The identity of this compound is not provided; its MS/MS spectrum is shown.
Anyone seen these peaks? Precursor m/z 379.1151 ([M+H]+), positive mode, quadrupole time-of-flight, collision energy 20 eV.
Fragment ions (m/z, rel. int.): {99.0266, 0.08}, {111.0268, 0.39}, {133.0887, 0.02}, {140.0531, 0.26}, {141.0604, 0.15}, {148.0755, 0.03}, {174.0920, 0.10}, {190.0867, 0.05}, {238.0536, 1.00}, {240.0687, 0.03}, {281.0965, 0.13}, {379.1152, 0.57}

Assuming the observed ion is [M+H]+, M is 379.1151 - 1.0073 = 378.1078 Da.
Candidates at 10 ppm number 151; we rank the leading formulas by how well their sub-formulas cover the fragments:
C8H18ClF3N10S +0.3 ppm, 100%
C16H16F2N6OS +1.0 ppm, 100%
C15H23FN2O4S2 -1.3 ppm, 100%
C18H22N2O3S2 +1.7 ppm, 100%
C13H17F3N6O2S -2.0 ppm, 100%
Parsimony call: C18H22N2O3S2 (+1.7 ppm, RDBE 9) beats C8H18ClF3N10S, which covers the fragments equally but needs more heteroatom kinds.
Reading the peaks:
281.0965 C13H17N2O3S+, loss of C5H6S
238.0536 C11H12NO3S+, loss of C7H11NS
174.0920 C11H12NO+, loss of C7H11NO2S2
148.0755 C9H10NO+, loss of C9H13NO2S2
141.0604 C7H11NS+, loss of C11H12NO3S
140.0531 C7H10NS+, loss of C11H13NO3S
111.0268 C6H7S+, loss of C12H16N2O3S
99.0266 C5H7S+, loss of C13H16N2O3S
Bond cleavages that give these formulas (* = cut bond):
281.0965 *CN(C)S(=O)(=O)c1ccc2c(c1)CC(C)N2C(C)=O
238.0536 *S(=O)(=O)c1ccc2c(c1)CC(C)N2C(C)=O
174.0920 *c1ccc2c(c1)CC(C)N2C(C)=O
141.0604 *N(C)Cc1sccc1C
Solution: 1-acetyl-N,2-dimethyl-N-[(3-methylthiophen-2-yl)methyl]-2,3-dihydro-1H-indole-5-sulfonamide (C18H22N2O3S2), SMILES CC(=O)N1c2ccc(S(=O)(=O)N(C)Cc3sccc3C)cc2CC1C.
